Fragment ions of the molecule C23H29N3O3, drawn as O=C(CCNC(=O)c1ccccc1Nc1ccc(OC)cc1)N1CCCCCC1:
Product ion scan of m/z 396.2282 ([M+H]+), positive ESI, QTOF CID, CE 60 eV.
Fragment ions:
154.066 ... 3 = C11H8N+
154.123 ... 4 = C9H16NO+
183.069 ... 100 = C12H9NO+
211.064 ... 13 = C13H9NO2+
226.087 ... 16 = C14H12NO2+
CCS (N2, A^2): 192.7
